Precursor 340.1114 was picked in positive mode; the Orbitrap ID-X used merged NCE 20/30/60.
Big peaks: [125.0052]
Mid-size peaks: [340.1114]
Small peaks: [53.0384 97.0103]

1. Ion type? [M+H]+
2. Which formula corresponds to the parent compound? C18H17N3O2S
3. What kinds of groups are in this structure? amide; benzene ring; pyrrolidine; thiophene
4. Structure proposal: Cc1ccsc1C(=O)N1CCC(c2nc(-c3ccccc3)no2)C1
5. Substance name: 5-[1-(3-METHYLTHIOPHENE-2-CARBONYL)PYRROLIDIN-3-YL]-3-PHENYL-1,2,4-OXADIAZOLE
